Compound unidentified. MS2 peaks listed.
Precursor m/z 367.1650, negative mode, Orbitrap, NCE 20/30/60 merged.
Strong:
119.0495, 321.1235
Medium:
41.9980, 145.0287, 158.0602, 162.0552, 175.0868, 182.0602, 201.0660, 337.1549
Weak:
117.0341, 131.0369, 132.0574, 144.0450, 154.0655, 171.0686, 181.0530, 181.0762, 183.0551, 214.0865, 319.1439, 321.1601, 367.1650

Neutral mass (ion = [M-H]-): 367.1650 + 1.0073 = 368.1723 Da.
The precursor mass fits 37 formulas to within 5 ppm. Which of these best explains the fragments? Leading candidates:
C14H21FN8O3 +0.6 ppm, 89%
C15H25N6O3P -0.8 ppm, 90%
C21H24N2O4 -3.6 ppm, 100%
Selected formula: C21H24N2O4 (error -3.6 ppm, RDBE 11).
Peak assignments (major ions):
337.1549 C20H21N2O3-, loss of formaldehyde (CH2O)
321.1235 C19H17N2O3-, loss of C2H6O
182.0602 C12H8NO-, loss of C9H15NO3
158.0602 C10H8NO-, loss of C11H15NO3
119.0495 C8H7O-, loss of C13H16N2O3
Name: 19Z-16-epi-Voacarpine; Formula: C21H24N2O4; SMILES: CC=C1CN2C3Cc4c([nH]c5ccccc45)C2(O)CC1C3(CO)C(=O)OC
Structural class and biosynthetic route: Alkaloids > Tryptophan alkaloids > Corynanthe type
In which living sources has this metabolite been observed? Gelsemium elegans, Gelsemium sempervirens
